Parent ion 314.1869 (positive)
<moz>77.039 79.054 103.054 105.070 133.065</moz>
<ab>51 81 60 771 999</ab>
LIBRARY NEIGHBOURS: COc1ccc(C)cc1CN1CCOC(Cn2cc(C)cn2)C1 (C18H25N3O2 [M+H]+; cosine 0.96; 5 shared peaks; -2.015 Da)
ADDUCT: [M+H]+
FORMULA: C18H23N3O2
DIAGNOSTIC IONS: 77.039 = phenyl
RDBE: 9
SMILES: Cc1cc(C)cc(C(=O)NC(c2nc(C3CC3)no2)C(C)C)c1
INSTRUMENT: Bruker timsTOF Pro 2
COLLISION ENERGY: 40 eV
CCS: 181.2
